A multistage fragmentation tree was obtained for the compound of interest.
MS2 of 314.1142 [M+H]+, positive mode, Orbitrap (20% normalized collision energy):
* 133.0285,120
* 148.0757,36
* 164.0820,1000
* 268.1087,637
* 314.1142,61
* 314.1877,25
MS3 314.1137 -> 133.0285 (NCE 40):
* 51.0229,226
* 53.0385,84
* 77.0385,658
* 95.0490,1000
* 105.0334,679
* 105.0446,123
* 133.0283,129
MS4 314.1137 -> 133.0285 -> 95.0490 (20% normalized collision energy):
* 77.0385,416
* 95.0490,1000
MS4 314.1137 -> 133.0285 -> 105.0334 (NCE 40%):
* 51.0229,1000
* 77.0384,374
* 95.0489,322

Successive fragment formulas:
C16H16N3O4+ -(C8H11N3O2)-> C8H5O2+ -(CO)-> C7H5O+
Candidate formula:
C16H15N3O4
Give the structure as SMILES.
Cc1cc(C(=O)N2CCOc3ccccc3C2C(=O)O)ncn1
